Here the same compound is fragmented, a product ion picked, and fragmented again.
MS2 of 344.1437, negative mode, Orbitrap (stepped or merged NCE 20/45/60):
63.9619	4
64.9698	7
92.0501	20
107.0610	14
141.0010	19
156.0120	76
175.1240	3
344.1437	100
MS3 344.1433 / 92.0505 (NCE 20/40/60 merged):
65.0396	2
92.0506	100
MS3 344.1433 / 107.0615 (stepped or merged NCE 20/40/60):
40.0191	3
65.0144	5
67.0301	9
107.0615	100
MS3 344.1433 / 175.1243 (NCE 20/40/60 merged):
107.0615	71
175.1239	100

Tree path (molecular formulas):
C18H22N3O2S-, minus C12H16N2O2S gives C6H6N-
C18H22N3O2S-, minus C12H15NO2S gives C6H7N2-
C18H22N3O2S-, minus C7H7NO2S gives C11H15N2-
In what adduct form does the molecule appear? [M-H]-
Formula: C18H23N3O2S
Structure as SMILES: c1ccccc1S(=O)(=O)NCC1CCN(c2ccnc(C)c2)CC1
